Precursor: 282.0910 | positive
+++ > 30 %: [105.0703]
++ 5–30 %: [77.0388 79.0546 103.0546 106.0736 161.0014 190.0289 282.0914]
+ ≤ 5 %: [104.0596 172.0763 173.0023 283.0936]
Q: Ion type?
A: [M+H]+
Q: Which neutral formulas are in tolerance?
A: C12H15N3O3S (+1.1 ppm), C7H10F3N7O2 (-3.9 ppm), C9H13F2N3O5 (+5.0 ppm); 33 CHNOPSFCl formulas within 10 ppm
Q: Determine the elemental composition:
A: C12H15N3O3S
Q: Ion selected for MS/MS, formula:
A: C12H16N3O3S+
Q: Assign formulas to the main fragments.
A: 190.0289 C5H8N3O3S+, 105.0703 C8H9+, 103.0546 C8H7+, 79.0546 C6H7+, 77.0388 C6H5+
Q: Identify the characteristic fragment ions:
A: 77.0388 = phenyl
Q: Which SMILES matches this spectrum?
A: Cc1ccc(CNS(=O)(=O)c2c(N)noc2C)cc1
Q: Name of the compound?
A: 3-amino-5-methyl-N-[(4-methylphenyl)methyl]-1,2-oxazole-4-sulfonamide
Q: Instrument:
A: Bruker timsTOF Pro 2
Q: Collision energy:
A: stepped 20/40/60 eV
Q: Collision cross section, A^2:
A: 157.3
